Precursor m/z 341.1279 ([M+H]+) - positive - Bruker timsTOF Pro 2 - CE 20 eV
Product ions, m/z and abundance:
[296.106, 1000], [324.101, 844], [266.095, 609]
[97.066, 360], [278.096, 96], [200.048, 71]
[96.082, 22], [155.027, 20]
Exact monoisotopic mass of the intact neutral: 340.1190
Which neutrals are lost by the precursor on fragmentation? H3N (ammonia) to 324.101, CH3NO (formamide (or NH3 + CO)) to 296.106
MolecularFormula: C16H21ClN2O4
Predicted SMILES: Cc1cc(Cl)ccc1OCC(=O)NCC1(C(N)=O)CCOCC1
